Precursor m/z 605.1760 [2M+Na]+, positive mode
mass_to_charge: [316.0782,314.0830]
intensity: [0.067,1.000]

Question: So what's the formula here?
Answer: C15H17NO3S
Question: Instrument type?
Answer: Bruker timsTOF Pro 2
Question: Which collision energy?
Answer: 20 eV
Question: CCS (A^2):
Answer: 247.0
